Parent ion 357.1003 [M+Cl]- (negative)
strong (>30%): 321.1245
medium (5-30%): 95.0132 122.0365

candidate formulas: C9H16F2N8O3 (-1.4 ppm), C14H18F4N2O2 (+1.4 ppm), C12H15FN8O2 (+2.2 ppm), C19H18N2O3 (-2.6 ppm), C9H19ClF4N6 (+4.1 ppm); 25 CHNOPSFCl formulas within 5 ppm
formula: C19H18N2O3
precursor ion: C19H18ClN2O3-
fragments: 321.1245 C19H17N2O3-
smiles: COc1cc(OC)cc(C(=O)Nc2cccc3nc(C)ccc23)c1
instrument: Orbitrap ID-X
collision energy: NCE 15/20/60 merged
